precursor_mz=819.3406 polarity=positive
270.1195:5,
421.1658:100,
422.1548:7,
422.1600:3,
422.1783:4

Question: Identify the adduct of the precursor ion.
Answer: [2M+Na]+
Question: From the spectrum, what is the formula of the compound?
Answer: C21H23FN4O3
Question: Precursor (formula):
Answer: C42H46F2N8NaO6+
Question: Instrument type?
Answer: Bruker timsTOF Pro 2
Question: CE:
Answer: 60 eV
Question: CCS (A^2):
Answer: 269.8
